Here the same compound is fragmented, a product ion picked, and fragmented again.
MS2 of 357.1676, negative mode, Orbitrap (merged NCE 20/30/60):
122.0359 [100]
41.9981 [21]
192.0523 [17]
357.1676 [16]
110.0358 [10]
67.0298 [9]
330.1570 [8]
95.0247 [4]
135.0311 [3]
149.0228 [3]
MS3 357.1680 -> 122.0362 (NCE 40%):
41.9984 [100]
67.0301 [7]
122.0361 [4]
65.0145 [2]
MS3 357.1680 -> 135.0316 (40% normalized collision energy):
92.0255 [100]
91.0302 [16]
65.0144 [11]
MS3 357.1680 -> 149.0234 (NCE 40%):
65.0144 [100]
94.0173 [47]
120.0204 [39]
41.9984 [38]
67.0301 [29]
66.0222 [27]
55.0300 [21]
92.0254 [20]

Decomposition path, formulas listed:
C17H21N6O3- -(C12H18N2O2)-> C5H3N4O-
Precursor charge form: [M-H]-. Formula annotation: C17H22N6O3. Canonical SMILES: O=C(Cn1ncn2nccc2c1=O)NC1CC(=O)N(C2CCCCC2)C1.
